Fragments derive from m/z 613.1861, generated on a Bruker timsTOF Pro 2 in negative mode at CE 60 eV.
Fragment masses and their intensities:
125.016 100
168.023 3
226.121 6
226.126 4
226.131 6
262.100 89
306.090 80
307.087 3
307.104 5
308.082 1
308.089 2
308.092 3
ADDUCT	[2M-H]-
FORMULA	C16H18ClNO3
PRECURSOR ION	C32H35Cl2N2O6-
FRAGMENTS	306.090 C16H17ClNO3-; 262.100 C15H17ClNO-; 125.016 C7H6Cl-
GROUPS	carboxylic acid, amide, benzene ring, piperidine, aryl chloride
SMILES	Cc1cc(Cl)ccc1C(=O)N1CCC2(CC1)CC2C(=O)O
NAME	6-(4-chloro-2-methylbenzoyl)-6-azaspiro[2.5]octane-1-carboxylic acid
